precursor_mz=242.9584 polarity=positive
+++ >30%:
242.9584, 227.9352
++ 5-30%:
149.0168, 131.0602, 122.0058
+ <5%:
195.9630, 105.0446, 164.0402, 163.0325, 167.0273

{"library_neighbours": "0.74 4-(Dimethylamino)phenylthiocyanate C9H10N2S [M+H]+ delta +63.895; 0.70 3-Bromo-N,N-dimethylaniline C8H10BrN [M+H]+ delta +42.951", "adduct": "[M+H]+", "formula": "C8H7BrN2S", "precursor_ion": "C8H8BrN2S+", "fragments": "227.9352 C7H5BrN2S+, 195.9630 C7H5BrN2+, 149.0168 C7H5N2S+", "groups": "thioether, benzene ring, imidazole, aryl bromide", "smiles": "c1cc(Br)cc2[nH]c(SC)nc12", "instrument": "Orbitrap ID-X", "collision_energy": "stepped or merged NCE 15/20/45/60"}
